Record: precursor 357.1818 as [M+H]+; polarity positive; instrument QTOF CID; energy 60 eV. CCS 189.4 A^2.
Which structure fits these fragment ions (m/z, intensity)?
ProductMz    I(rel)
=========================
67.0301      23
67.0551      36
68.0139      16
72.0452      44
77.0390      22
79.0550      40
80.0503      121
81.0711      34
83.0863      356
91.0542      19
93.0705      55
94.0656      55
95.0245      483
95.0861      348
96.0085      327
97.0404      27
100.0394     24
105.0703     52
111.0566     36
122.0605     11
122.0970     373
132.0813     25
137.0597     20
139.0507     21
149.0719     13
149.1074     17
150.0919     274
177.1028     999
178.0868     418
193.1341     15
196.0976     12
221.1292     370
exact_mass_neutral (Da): 356.1736. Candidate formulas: C23H23F3 (-1.9 ppm), C18H29O5P (-2.1 ppm), C20H24N2O4 (+2.6 ppm), C10H28N8O2S2 (-8.8 ppm), C16H26FN4O2P (-9.0 ppm); 57 CHNOPSFCl formulas within 10 ppm. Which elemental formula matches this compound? C20H24N2O4. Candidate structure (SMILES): COc1ccc2c(c1)OCCN(C(=O)c1coc(C3CCCCC3)n1)C2.
